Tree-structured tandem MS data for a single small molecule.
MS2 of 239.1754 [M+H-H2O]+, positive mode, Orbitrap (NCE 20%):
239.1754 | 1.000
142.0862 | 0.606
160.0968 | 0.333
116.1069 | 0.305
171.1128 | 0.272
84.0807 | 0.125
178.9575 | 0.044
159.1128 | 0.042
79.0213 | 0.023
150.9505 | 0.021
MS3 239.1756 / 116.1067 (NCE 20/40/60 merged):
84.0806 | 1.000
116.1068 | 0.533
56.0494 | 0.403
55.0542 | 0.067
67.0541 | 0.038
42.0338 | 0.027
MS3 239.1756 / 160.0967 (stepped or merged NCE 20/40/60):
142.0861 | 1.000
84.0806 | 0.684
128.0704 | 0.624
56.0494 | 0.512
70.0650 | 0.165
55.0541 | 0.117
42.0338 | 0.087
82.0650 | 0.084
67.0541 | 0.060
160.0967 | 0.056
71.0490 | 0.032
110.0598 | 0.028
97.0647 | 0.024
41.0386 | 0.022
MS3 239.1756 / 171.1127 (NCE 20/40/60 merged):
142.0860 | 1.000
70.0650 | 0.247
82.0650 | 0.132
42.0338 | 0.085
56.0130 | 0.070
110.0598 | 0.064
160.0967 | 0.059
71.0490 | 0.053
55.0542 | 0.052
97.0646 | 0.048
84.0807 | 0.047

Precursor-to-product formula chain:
C13H23N2O2+, minus C7H9NO gives C6H14NO+
C13H23N2O2+, minus C5H8 gives C8H15N2O2+
- Which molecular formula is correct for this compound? C13H24N2O3
- What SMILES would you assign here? COC1CCCN(C(=O)NCCC2(O)CCC2)C1
